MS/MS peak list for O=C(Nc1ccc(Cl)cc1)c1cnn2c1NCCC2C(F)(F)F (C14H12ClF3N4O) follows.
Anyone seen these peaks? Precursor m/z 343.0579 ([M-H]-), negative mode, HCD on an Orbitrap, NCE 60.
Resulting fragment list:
41.0141 : 5
41.9981 : 6
64.0062 : 4
65.0140 : 18
65.9981 : 7
67.0297 : 13
68.9953 : 11
92.0250 : 6
94.0406 : 100
101.0141 : 5
120.0563 : 12
126.0111 : 45
150.0468 : 14
156.0199 : 4
170.0530 : 7
247.0387 : 8
